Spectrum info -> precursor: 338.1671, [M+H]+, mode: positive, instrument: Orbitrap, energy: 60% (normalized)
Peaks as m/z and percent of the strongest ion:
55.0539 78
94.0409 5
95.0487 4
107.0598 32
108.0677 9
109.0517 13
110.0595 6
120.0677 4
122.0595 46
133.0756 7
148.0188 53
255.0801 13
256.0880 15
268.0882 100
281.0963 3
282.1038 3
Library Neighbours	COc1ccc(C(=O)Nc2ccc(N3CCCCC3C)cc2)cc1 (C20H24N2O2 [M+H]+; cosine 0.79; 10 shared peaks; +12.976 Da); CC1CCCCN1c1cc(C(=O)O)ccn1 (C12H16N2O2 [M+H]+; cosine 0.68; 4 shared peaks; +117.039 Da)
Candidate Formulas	C8H23F3N7O2P (-1.4 ppm), C20H20FN3O (+2.3 ppm), C12H21F6N3O (+2.8 ppm), C19H25ClFNO (-3.1 ppm), C12H19N9O3 (-3.7 ppm); 21 CHNOPSFCl formulas within 5 ppm
Formula	C20H20FN3O
Fragments	268.0882 C15H11FN3O+; 148.0188 C8H3FNO+; 122.0595 C7H8NO+; 107.0598 C6H7N2+; 55.0539 C4H7+
Smiles	CC1CCCCN1c1ccc(NC(=O)c2ccc(C#N)cc2F)cc1
